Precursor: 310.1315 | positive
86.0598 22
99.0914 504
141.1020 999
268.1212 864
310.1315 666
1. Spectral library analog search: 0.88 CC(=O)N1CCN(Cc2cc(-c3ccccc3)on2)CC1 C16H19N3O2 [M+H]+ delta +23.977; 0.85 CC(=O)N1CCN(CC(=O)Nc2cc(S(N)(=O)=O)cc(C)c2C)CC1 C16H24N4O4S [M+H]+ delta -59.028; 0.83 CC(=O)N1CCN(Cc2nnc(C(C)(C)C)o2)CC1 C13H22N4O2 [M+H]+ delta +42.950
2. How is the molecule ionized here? [M+H]+
3. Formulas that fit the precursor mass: C15H20ClN3O2 (-0.6 ppm), C13H16FN5O3 (+1.6 ppm), C8H20ClN9S (-2.8 ppm), C11H21FN3O4P (-3.7 ppm), C12H21ClFN3O3 (-4.3 ppm); 15 CHNOPSFCl formulas within 5 ppm
4. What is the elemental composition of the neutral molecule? C15H20ClN3O2
5. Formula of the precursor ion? C15H21ClN3O2+
6. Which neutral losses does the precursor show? C2H2O (ketene) to 268.1212
7. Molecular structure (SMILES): C1CN(C(C)=O)CCN1CC(=O)Nc1cc(Cl)ccc1C
8. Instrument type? Orbitrap ID-X
9. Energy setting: 20% (normalized)
